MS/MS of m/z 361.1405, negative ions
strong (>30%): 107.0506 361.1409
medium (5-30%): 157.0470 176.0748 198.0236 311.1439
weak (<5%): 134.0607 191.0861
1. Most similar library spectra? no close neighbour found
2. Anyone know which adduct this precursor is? [M-H]-
3. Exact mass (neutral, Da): 362.1476
4. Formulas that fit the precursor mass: C16H24F2N2O3S (+0.6 ppm), C22H22N2OS (+6.9 ppm), C17H31O2PS2 (-7.0 ppm); 90 CHNOPSFCl formulas within 10 ppm
5. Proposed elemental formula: C16H24F2N2O3S
6. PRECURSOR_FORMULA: C16H23F2N2O3S-
7. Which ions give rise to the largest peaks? 311.1439 C15H23N2O3S-; 198.0236 C8H8NO3S-; 176.0748 C7H14NO2S-; 157.0470 C8H7F2O-; 134.0607 C8H8NO-; 107.0506 C7H7O-
8. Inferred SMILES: CN(C1CCCCC1)S(=O)(=O)NCCc1ccccc1OC(F)F
9. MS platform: Bruker timsTOF Pro 2
10. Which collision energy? stepped 20/40/60 eV
11. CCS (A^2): 177.7
